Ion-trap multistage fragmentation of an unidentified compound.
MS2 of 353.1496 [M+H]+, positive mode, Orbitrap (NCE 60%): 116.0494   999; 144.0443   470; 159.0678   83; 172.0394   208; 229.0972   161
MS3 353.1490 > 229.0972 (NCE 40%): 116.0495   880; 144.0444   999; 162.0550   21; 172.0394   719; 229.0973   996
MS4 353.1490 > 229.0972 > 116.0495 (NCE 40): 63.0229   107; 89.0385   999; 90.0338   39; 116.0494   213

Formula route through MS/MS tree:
C20H21N2O4+ -(C7H8O2)-> C13H13N2O2+ -(C5H7NO2)-> C8H6N+
{"formula": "C20H20N2O4", "smiles": "COc1ccccc1OCCN(C)C(=O)c1cc(=O)[nH]c2ccccc12"}
